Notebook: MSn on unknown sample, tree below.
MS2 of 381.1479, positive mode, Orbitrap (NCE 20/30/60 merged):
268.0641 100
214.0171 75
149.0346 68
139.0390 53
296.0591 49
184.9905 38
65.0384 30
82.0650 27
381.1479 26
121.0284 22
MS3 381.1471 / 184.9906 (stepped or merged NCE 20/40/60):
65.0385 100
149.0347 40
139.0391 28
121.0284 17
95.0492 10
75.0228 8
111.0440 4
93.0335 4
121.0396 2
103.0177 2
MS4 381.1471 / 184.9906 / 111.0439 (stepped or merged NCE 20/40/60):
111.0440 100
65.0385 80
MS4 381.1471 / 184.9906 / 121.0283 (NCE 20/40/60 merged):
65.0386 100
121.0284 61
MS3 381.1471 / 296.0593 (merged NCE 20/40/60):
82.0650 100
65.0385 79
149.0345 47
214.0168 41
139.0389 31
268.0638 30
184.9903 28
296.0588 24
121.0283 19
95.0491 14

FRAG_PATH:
C18H25N2O5S+, minus C11H20N2O gives C7H5O4S+, minus O2S gives C7H5O2+
C18H25N2O5S+, minus C5H11N gives C13H14NO5S+
{"adduct": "[M+H]+", "formula": "C18H24N2O5S", "smiles": "C=CCC(C)NC(=O)C1CCN(S(=O)(=O)c2ccc(C(=O)O)cc2)CC1"}
